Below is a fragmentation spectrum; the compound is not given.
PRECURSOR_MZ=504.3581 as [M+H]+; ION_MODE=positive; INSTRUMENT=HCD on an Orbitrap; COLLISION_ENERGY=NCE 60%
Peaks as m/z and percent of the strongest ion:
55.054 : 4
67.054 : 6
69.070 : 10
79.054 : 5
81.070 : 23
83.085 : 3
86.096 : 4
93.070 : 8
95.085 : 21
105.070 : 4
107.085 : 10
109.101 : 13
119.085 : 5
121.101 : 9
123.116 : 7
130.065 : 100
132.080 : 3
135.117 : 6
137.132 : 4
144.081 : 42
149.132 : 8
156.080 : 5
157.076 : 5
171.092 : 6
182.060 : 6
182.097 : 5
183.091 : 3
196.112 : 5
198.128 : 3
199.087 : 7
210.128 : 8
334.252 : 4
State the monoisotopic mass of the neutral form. 503.3512. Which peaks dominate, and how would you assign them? 144.081 C10H10N+, 130.065 C9H8N+, 81.070 C6H9+. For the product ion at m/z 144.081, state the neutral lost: C22H36N2O2. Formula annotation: C32H45N3O2. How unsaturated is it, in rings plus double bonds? 12. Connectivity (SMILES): c1ccc2c(c1)C13CC4C(=O)NC(CC(C)C)C(=O)N4C1N2C1(C)CCC2C(C)(C)CCCC2(C)C1C3.
